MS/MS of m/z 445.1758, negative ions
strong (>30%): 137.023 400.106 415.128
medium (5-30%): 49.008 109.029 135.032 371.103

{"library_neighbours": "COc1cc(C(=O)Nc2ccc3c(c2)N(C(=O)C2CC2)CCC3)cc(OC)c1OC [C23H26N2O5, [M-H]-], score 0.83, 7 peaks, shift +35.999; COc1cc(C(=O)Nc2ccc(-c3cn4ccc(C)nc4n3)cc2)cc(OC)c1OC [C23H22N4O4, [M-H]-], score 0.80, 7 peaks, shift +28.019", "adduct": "[M-H]-", "candidate_formulas": "C18H36ClO8P (-1.2 ppm), C26H26N2O5 (-2.5 ppm), C23H36Cl2O2S (+4.0 ppm); 100 CHNOPSFCl formulas within 5 ppm", "formula": "C26H26N2O5", "fragments": "415.128 C24H19N2O5-; 400.106 C23H16N2O5-; 371.103 C22H15N2O4-", "smiles": "COc1cc(C(=O)Nc2ccc3c(c2)CCCN3C(=O)c2ccccc2)cc(OC)c1OC", "name": "N-(1-benzoyl-1,2,3,4-tetrahydroquinolin-6-yl)-3,4,5-trimethoxybenzamide", "instrument": "Orbitrap ID-X", "collision_energy": "NCE 60"}
